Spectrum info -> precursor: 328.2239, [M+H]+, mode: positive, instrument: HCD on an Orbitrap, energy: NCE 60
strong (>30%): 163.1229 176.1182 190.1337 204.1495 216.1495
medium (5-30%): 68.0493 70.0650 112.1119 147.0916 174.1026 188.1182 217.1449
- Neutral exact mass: 327.2171
- Identify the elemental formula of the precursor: C17H26N7+
- Dominant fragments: 216.1495 C13H18N3+; 204.1495 C12H18N3+; 190.1337 C11H16N3+; 188.1182 C11H14N3+; 176.1182 C10H14N3+; 147.0916 C9H11N2+; 70.0650 C4H8N+; 68.0493 C4H6N+
- What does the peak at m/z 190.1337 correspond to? C11H16N3+
- Mass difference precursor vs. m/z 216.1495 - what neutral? C4H8N4
- State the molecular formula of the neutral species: C17H25N7
- Double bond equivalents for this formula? 9
- Can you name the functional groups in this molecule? tertiary amine; aniline nitrogen; piperazine; pyrimidine
- Structure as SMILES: Cc1nc(C2CC2)nc(N2CCN(CCn3ccnn3)CC2)c1C
